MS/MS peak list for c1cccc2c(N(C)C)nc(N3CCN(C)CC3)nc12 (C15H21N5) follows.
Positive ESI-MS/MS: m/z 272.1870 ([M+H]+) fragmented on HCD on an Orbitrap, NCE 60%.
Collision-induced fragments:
{"mz": 84.081, "i": 21} C5H10N+
{"mz": 131.060, "i": 15} C8H7N2+
{"mz": 143.061, "i": 37} C9H7N2+
{"mz": 145.076, "i": 21}
{"mz": 172.087, "i": 57} C10H10N3+
{"mz": 199.098, "i": 28} C11H11N4+
{"mz": 215.129, "i": 100} C12H15N4+
